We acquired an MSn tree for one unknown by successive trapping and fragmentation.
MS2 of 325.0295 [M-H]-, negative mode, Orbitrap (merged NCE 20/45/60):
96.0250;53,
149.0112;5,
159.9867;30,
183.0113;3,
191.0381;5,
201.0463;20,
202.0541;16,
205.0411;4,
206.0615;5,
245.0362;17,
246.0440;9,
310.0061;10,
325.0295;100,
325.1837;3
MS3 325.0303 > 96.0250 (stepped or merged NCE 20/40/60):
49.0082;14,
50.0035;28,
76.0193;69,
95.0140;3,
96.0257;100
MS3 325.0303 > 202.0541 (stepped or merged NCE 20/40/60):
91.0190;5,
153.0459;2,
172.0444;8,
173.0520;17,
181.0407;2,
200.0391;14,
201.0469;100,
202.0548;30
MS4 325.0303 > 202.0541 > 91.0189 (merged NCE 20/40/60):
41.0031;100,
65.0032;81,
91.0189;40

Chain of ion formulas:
C13H10FN2O5S- -(C8H7NO5S)-> C5H3FN-
formula: C13H11FN2O5S
smiles: COc1ccc(C(=O)O)cc1NS(=O)(=O)c1cncc(F)c1
